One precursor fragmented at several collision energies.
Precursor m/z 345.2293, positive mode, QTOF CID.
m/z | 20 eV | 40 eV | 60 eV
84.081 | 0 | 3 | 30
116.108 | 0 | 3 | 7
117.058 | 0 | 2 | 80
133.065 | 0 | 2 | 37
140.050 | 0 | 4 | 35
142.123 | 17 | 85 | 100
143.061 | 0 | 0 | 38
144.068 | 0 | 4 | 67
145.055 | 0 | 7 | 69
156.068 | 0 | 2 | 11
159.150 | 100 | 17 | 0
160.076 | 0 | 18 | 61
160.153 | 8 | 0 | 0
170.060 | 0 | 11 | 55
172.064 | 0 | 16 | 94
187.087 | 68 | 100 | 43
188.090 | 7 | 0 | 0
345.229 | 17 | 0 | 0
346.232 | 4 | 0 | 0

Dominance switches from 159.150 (C8H19N2O+) to 142.123 (C8H16NO+) across the collision energy range.
Precursor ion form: [M+H]+. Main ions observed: 187.087 C11H11N2O+, 172.064 C10H8N2O+, 170.060 C11H8NO+, 159.150 C8H19N2O+, 156.068 C10H8N2+, 144.068 C9H8N2+, 143.061 C9H7N2+, 142.123 C8H16NO+. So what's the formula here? C19H28N4O2. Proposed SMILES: COc1ccc(-c2n[nH]cc2CNCCN2CC(C)OC(C)C2)cc1.
